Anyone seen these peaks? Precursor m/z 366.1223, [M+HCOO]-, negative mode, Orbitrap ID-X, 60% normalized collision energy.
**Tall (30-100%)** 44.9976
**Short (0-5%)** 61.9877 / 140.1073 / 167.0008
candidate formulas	C16H20ClN3O2 (-1.0 ppm), C9H17ClFN9O (+3.8 ppm), C17H15N5O2 (+4.7 ppm); 21 CHNOPSFCl formulas within 5 ppm
formula	C16H20ClN3O2
precursor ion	C17H21ClN3O4-
smiles	CC(C)(C)NC(=O)C1CCN(c2nc3ccc(Cl)cc3o2)C1
